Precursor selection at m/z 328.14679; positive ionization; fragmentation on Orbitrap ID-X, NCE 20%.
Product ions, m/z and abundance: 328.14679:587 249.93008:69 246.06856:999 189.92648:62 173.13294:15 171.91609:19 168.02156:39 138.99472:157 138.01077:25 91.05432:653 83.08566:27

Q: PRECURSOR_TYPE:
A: [M+H]+
Q: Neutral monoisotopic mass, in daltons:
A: 327.1390
Q: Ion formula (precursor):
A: C20H23ClNO+
Q: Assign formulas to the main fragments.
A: 246.06856 C14H13ClNO+; 168.02156 C8H7ClNO+; 138.99472 C7H4ClO+; 91.05432 C7H7+
Q: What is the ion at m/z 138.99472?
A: C7H4ClO+
Q: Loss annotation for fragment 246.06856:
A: C6H10
Q: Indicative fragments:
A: 91.05432 = benzyl/tropylium
Q: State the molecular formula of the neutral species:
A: C20H22ClNO
Q: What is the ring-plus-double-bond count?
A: 10
Q: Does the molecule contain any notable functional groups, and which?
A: amide, benzene ring, aryl chloride
Q: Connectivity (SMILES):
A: O=C(c1ccc(Cl)cc1)N(Cc1ccccc1)C1CCCCC1
Q: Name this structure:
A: FPS-ZM1
